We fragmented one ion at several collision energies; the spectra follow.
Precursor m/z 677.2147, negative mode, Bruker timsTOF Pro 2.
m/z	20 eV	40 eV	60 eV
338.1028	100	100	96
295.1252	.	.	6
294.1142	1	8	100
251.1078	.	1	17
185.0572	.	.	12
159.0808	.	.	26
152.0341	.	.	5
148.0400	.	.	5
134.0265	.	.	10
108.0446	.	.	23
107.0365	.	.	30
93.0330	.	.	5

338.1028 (C19H16NO5-) rules the low-energy spectrum, and 294.1142 (C18H16NO3-) rules the high-energy one.
1. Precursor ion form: [2M-H]-
2. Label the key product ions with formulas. 338.1028 C19H16NO5-; 294.1142 C18H16NO3-; 159.0808 C11H11O-; 108.0446 C6H6NO-
3. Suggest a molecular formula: C19H17NO5
4. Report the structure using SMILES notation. O=C(O)c1cc(NC(=O)C2CC23CCOc2ccccc23)ccc1O
5. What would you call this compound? 5-({2,3-dihydrospiro[1-benzopyran-4,1'-cyclopropan]-3'-yl}amido)-2-hydroxybenzoic acid
